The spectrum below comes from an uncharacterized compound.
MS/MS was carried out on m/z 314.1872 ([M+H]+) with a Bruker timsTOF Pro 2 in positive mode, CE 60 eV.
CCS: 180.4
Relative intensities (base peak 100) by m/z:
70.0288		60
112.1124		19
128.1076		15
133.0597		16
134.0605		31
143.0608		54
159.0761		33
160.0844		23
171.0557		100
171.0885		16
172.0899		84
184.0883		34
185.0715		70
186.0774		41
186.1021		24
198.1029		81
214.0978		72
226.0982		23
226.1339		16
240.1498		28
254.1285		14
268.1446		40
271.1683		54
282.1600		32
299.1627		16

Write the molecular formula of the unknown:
C18H23N3O2
In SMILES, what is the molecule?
COc1ccc(-c2nccc(N3CCC(C)(CO)CC3)n2)cc1
Name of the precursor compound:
{1-[2-(4-methoxyphenyl)pyrimidin-4-yl]-4-methylpiperidin-4-yl}methanol
